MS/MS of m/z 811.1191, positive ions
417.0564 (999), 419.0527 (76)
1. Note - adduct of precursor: [2M+Na]+
2. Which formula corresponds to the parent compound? C17H18N2O5S2
3. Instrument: Bruker timsTOF Pro 2
4. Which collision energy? 40 eV
5. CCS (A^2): 264.9
